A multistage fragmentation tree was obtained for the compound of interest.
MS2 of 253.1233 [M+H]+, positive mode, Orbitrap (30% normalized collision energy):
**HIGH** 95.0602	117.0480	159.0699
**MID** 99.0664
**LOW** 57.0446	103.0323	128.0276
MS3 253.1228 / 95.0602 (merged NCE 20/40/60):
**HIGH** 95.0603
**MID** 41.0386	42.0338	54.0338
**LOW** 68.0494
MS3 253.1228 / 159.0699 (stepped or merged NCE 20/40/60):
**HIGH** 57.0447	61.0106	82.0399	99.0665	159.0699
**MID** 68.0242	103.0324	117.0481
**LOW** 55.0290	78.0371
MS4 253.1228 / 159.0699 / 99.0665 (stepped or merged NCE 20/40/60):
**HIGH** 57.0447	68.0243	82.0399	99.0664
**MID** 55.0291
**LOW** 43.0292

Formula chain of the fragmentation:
C10H17N6S+, minus C5H10N4S gives C5H7N2+
C10H17N6S+, minus C5H6N2 gives C5H11N4S+, minus C2H4S gives C3H7N4+
Formula	C10H16N6S
Class	Imidazoles
Smiles	C(#N)NC(=NC)NCCSCc1nc[nH]c1C
Name	cimetidine
